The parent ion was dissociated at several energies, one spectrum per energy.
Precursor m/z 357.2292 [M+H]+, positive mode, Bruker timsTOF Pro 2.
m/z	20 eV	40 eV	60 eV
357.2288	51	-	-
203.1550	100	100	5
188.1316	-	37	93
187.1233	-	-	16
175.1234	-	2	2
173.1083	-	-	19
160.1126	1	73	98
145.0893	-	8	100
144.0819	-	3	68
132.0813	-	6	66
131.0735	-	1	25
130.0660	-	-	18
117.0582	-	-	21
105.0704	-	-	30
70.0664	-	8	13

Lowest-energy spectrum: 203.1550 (C13H19N2+) on top. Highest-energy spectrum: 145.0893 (C10H11N+) on top.
1. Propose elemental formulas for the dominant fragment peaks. 203.1550 C13H19N2+, 188.1316 C12H16N2+, 187.1233 C12H15N2+, 173.1083 C11H13N2+, 160.1126 C11H14N+, 145.0893 C10H11N+, 144.0819 C10H10N+, 132.0813 C9H10N+
2. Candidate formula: C20H28N4O2
3. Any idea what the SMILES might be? Cc1ccc(C)c(N2CCN(Cc3nnc(C4CCCOC4)o3)CC2)c1
